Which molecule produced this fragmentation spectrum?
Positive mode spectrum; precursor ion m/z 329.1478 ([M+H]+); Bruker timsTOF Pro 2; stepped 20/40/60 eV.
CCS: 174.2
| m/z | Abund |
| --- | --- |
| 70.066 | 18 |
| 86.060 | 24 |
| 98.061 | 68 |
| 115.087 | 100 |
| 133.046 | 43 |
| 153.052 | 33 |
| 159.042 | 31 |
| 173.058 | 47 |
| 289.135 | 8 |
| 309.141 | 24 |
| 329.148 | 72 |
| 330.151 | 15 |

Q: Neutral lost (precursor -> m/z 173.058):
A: C7H12N2O2
Q: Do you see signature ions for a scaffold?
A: 70.066 = pyrrolinium (proline/pyrrolidine immonium)
Q: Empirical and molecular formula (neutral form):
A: C16H19F3N2O2
Q: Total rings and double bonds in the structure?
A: 7
Q: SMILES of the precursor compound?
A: CC(CC(=O)N1CCC(C(N)=O)C1)c1ccc(C(F)(F)F)cc1
